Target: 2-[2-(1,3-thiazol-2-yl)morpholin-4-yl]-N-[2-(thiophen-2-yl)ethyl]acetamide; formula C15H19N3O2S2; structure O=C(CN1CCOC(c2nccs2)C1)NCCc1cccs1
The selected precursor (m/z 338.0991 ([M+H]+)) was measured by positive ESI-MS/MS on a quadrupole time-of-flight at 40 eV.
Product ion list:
mz,intensity,formula
84.044,209,C4H6NO+
98.060,258,C5H8NO+
101.071,144,C4H9N2O+
111.027,687,C6H7S+
112.022,978,C5H6NS+
155.064,162,C7H11N2S+
183.059,999,C8H11N2OS+
239.086,471,C11H15N2O2S+
CCS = 175.6
